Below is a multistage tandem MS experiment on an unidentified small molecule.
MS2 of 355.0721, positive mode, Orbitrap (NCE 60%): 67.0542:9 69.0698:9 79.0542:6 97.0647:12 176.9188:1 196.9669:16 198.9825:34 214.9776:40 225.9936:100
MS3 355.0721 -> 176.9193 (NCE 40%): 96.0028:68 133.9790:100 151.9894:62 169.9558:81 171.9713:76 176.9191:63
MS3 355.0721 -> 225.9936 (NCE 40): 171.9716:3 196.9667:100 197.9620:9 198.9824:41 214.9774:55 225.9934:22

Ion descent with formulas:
C15H17Cl2N4O2+ -(C6H11NO2)-> C9H6Cl2N3+
1. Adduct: [M+H]+
2. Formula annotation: C15H16Cl2N4O2
3. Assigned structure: Clc1cc2ncc(NCC3(C(N)=O)CCOCC3)nc2cc1Cl
